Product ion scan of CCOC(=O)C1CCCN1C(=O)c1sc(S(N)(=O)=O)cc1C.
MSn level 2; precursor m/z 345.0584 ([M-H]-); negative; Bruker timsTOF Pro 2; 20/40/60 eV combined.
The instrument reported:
mz,intensity,formula
345.058,80,C13H17N2O5S2-
301.068,7,C12H17N2O3S2-
299.017,100,C11H11N2O4S2-
271.022,12,C10H11N2O3S2-
265.029,8,
175.985,7,C5H6NO2S2-
105.997,5,
77.966,9,NO2S-
